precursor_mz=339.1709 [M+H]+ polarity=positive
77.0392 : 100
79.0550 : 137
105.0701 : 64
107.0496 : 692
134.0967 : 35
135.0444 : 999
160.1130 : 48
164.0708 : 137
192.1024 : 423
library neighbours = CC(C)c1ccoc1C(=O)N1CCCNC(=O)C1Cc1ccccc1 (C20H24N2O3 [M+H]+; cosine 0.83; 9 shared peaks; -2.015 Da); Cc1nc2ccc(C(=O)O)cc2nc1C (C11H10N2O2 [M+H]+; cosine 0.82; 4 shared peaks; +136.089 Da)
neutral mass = 338.1630
formula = C20H22N2O3
fragments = 192.1024 C11H14NO2+; 164.0708 C9H10NO2+; 135.0444 C8H7O2+; 107.0496 C7H7O+; 79.0550 C6H7+
diagnostic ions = 77.0392 = phenyl
smiles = O=C1NCCCN(C(=O)c2ccoc2C2CC2)C1Cc1ccccc1
instrument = Bruker timsTOF Pro 2
collision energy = 40 eV
ccs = 175.3
